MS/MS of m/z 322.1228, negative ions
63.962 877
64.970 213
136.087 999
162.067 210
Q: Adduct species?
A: [M-H]-
Q: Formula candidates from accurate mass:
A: C15H21N3O3S (-0.9 ppm), C9H20F3N3O6 (-1.1 ppm), C23H17NO (-2.9 ppm), C16H22NO4P (+4.4 ppm); 19 CHNOPSFCl formulas within 5 ppm
Q: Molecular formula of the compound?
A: C15H21N3O3S
Q: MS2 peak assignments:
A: 162.067 C8H8N3O-, 136.087 C7H10N3-, 64.970 HO2S-, 63.962 O2S-
Q: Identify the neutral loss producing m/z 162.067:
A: C7H12O2S
Q: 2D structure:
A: Cc1c(NC(=O)C2CC23CCS(=O)(=O)CC3)n[nH]c1C1CC1
Q: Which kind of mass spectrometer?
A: Orbitrap ID-X
Q: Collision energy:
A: 60% (normalized)
